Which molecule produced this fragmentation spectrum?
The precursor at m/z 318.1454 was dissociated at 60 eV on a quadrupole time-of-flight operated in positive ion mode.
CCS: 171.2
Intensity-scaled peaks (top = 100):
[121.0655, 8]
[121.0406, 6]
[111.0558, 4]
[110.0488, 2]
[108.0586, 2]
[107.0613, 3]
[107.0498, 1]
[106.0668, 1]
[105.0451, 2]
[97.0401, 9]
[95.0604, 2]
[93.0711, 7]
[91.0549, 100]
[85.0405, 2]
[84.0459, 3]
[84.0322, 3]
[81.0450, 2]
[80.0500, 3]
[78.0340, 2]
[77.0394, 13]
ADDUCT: [M+H]+
FORMULA: C16H19N3O4
SMILES: Cc1ccc(OCC(=O)NC2COCC2Oc2cn[nH]c2)cc1
